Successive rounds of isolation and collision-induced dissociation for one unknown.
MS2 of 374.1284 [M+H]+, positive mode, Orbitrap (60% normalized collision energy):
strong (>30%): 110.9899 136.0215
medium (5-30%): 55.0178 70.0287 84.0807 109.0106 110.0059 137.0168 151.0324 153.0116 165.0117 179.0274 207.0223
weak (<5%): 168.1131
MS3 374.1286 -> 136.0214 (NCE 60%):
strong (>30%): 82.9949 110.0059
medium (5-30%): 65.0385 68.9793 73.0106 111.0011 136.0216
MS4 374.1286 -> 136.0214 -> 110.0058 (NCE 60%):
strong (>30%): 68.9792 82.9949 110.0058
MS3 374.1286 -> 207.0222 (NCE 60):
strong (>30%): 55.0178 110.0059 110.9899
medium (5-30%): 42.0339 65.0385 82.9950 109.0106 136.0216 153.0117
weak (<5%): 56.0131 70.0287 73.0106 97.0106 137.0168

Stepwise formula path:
C17H20N5O3S+ -(C8H13N3O)-> C9H7N2O2S+
Formula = C17H19N5O3S
Smiles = Cc1noc(C2CCN(C(=O)CCc3nnc(-c4ccsc4)o3)CC2)n1
